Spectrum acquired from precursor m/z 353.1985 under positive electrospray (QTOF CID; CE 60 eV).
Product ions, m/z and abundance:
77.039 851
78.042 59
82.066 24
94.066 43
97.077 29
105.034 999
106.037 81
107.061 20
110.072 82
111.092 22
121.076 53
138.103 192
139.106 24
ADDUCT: [M+H]+
FORMULA: C20H24N4O2
GROUPS: amide, benzene ring, piperidine, pyrazole
NAME: 1-benzoyl-N-{2-methyl-2H,4H,5H,6H-cyclopenta[c]pyrazol-3-yl}piperidine-4-carboxamide
SMILES: Cn1nc2c(c1NC(=O)C1CCN(C(=O)c3ccccc3)CC1)CCC2
